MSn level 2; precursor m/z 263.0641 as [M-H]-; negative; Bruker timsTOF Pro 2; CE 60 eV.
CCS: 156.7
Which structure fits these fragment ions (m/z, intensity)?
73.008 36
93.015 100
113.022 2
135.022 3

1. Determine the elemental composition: C13H10F2N2O2
2. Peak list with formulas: 93.015 C6H2F-, 73.008 C6H-
3. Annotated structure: COc1ccc(NC(=O)c2ccc(F)cc2F)cn1
4. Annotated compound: 2,4-difluoro-N-(6-methoxypyridin-3-yl)benzamide
